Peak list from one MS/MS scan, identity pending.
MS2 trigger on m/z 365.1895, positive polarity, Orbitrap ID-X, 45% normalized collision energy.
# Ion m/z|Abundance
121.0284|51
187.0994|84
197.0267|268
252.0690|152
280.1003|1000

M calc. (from [M+H]+): 365.1895 - 1.0073 = 364.1822 Da
29 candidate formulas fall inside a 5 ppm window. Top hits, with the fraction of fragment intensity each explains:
C17H22F2N6O -0.3 ppm, 97%
C19H28N2O3S +0.4 ppm, 100%
C11H24N8O6 +0.9 ppm, 91%
C12H28N8OS2 -1.4 ppm, 95%
C14H29ClN6OS +2.8 ppm, 100%
Parsimony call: C19H28N2O3S (+0.4 ppm, RDBE 7) beats C14H29ClN6OS, which covers the fragments equally but needs more heteroatom kinds.
MS2 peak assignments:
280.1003 C14H18NO3S+, loss of piperidine (C5H11N)
252.0690 C12H14NO3S+, loss of C7H15N
197.0267 C9H9O3S+, loss of C10H20N2
187.0994 C12H13NO+, loss of C7H16NO2S
Substructures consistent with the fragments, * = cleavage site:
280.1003 *CC1CCCN1C(=O)c1ccc(S(=O)(=O)CC)cc1
197.0267 *C(=O)c1ccc(S(=O)(=O)CC)cc1
187.0994 *CC1CCCN1C(=O)c1ccc(*)cc1
It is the C19H28N2O3S compound drawn as CCS(=O)(=O)c1ccc(C(=O)N2CCCC2CN2CCCCC2)cc1.
